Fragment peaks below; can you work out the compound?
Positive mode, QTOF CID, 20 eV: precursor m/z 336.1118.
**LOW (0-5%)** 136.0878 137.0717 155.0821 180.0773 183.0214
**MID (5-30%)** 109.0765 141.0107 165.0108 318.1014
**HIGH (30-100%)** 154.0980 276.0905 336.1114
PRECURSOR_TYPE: [M+H]+. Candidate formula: C16H18ClN3O3. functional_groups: carboxylic acid; amide; benzene ring; pyrazole; aryl chloride. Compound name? 3-(2-chlorophenyl)-3-[2-(3,5-dimethyl-1H-pyrazol-1-yl)acetamido]propanoic acid. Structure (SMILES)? Cc1cc(C)n(CC(=O)NC(CC(=O)O)c2ccccc2Cl)n1.
